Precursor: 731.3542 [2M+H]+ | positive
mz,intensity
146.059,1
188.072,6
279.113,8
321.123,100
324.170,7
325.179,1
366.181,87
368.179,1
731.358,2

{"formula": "C21H23N3O3", "fragments": "366.181 C21H24N3O3+, 321.123 C19H17N2O3+, 279.113 C17H15N2O2+", "rdbe": "12", "name": "1-acetyl-N-[5-(ethylcarbamoyl)-2-methylphenyl]-2,3-dihydro-1H-indole-5-carboxamide", "smiles": "CCNC(=O)c1ccc(C)c(NC(=O)c2ccc3c(c2)CCN3C(C)=O)c1", "instrument": "Bruker timsTOF Pro 2", "collision_energy": "stepped 20/40/60 eV", "ccs": "262.9"}
